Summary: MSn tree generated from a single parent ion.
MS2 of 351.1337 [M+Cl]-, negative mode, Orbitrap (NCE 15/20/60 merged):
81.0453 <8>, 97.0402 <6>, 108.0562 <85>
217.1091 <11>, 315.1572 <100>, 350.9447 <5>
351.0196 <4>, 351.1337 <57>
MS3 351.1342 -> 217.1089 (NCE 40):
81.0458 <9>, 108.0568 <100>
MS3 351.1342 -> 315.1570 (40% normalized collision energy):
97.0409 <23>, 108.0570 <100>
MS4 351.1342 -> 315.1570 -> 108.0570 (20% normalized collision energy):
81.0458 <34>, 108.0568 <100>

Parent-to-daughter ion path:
C15H20ClN6O2- -(C4H7ClN2O)-> C11H13N4O-
C15H20ClN6O2- -(ClH)-> C15H19N6O2- -(C10H13N3O2)-> C5H6N3-
Formula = C15H20N6O2
Name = rac-3-[(1R,2S)-2-[(1-methyl-1H-pyrazol-4-yl)oxy]cyclopentyl]-1-(2-methylpyrimidin-5-yl)urea
Smiles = Cc1ncc(NC(=O)NC2CCCC2Oc2cnn(C)c2)cn1
